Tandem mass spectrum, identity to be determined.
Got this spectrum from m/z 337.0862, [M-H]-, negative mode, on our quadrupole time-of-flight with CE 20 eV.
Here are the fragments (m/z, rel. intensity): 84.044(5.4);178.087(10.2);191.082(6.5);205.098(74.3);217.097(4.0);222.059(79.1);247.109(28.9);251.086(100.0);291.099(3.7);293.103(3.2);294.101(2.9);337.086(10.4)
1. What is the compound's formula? C15H18N2O5S
2. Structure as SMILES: COc1ccc(CNC(=O)C2CSCN2C(C)=O)cc1C(=O)O
